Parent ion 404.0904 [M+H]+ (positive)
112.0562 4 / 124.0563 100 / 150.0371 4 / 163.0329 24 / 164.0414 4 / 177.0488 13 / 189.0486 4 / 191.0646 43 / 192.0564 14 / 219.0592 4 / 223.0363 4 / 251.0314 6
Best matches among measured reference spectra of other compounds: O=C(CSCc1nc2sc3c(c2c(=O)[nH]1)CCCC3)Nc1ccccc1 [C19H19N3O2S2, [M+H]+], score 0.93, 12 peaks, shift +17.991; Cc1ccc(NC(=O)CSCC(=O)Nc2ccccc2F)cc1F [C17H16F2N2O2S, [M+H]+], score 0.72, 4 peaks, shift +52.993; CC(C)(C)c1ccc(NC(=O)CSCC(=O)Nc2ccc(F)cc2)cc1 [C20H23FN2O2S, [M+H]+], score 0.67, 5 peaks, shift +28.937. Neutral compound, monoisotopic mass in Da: 403.0824. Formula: C19H18FN3O2S2. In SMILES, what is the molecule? O=C(CSCc1nc2sc3c(c2c(=O)[nH]1)CCCC3)Nc1ccc(F)cc1. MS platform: Bruker timsTOF Pro 2. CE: 60 eV. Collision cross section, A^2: 197.8.
